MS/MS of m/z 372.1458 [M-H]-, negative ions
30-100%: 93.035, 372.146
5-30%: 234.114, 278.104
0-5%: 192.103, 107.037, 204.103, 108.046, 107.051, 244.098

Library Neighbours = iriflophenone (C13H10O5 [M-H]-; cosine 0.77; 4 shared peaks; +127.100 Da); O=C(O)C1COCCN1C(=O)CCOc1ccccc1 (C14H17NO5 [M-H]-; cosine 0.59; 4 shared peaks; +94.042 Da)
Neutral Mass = 373.1525
Candidate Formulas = C13H23N7O4S (-0.4 ppm), C20H23NO6 (+1.4 ppm), C15H24ClF4N3O (-3.6 ppm); 75 CHNOPSFCl formulas within 10 ppm
Formula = C20H23NO6
Fragments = 278.104 C14H16NO5-, 234.114 C13H16NO3-, 192.103 C11H14NO2-, 93.035 C6H5O-
Rdbe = 10
Name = 2-{1-[5-methyl-4-(phenoxymethyl)furan-2-yl]-N-(oxan-4-yl)formamido}acetic acid
Smiles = Cc1oc(C(=O)N(CC(=O)O)C2CCOCC2)cc1COc1ccccc1
Instrument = Bruker timsTOF Pro 2
Collision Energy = stepped 20/40/60 eV
Ccs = 193.3
